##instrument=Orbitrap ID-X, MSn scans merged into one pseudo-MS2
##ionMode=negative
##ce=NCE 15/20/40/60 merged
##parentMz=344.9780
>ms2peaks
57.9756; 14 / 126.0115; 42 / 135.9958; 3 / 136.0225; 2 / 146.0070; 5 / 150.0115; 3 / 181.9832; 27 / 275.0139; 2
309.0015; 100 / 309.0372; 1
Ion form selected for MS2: [M+Cl]-. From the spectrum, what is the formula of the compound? C14H12Cl2N2S. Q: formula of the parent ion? C14H12Cl3N2S-. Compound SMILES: S=C(NCc1cccc(Cl)c1)Nc1ccc(Cl)cc1.
